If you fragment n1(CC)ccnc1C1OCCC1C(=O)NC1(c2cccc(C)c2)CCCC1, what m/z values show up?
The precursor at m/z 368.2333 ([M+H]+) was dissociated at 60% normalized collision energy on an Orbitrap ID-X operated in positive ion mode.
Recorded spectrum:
tall	105.0695
medium	67.0539 69.0331 125.0707 137.1070 149.1073 159.1162 167.1174 193.0968
short	97.0759 121.0757
